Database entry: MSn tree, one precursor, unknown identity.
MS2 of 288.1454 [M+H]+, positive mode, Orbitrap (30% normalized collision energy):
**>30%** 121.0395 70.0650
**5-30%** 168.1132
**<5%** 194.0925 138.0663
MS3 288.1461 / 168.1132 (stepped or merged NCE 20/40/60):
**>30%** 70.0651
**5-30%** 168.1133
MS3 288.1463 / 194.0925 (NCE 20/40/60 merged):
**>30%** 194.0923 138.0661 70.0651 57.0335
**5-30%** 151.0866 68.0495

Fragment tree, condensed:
C14H18N5O2+, minus C6H4N2O gives C8H14N3O+
C14H18N5O2+, minus C5H6N2 gives C9H12N3O2+
Which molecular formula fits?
C14H17N5O2
Canonical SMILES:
O=C(Nc1ccncc1)N1CCCC1c1noc(CC)n1
